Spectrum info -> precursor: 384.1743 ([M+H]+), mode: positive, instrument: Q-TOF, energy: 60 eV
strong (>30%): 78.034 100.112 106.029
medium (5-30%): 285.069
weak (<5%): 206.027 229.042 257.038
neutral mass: 383.1667
formula: C21H25N3O2S
fragments: 285.069 C15H13N2O2S+; 106.029 C6H4NO+; 100.112 C6H14N+; 78.034 C5H4N+
rdbe: 11
smiles: c1(C(=O)Nc2sc3c(c2C(=O)N2CCC(CC)C2)CCCC3)cccnc1
